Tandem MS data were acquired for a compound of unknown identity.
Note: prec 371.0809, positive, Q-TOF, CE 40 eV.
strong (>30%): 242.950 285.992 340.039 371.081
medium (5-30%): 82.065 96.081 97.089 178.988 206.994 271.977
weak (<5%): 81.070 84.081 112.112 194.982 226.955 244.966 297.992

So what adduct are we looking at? [M+H]+
Which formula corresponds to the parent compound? C14H18ClF3N2O2S
Which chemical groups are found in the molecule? secondary amine; sulfonamide; benzene ring; piperidine; trifluoromethyl; aryl chloride
Resolved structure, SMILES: C1CC(CNC)CN(S(=O)(=O)c2ccc(C(F)(F)F)cc2Cl)C1
